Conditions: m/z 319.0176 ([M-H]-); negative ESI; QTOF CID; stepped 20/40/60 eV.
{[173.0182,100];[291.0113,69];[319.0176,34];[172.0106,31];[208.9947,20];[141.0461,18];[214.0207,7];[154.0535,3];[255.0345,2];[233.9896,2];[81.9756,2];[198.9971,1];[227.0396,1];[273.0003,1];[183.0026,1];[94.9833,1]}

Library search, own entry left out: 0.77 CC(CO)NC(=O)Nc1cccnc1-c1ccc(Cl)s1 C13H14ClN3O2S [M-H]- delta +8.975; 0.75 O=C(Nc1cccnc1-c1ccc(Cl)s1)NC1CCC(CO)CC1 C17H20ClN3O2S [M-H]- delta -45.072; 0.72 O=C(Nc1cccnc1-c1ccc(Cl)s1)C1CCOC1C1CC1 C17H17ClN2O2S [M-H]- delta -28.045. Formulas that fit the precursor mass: C12H9ClN6OS (+0.5 ppm), C19H9ClO3 (+2.7 ppm), C17H5F5O (-3.7 ppm); 95 CHNOPSFCl formulas within 10 ppm. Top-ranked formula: C12H9ClN6OS. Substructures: amide, pyridine, thiophene, aryl chloride. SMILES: O=C(Cn1cnnn1)Nc1cccnc1-c1ccc(Cl)s1.
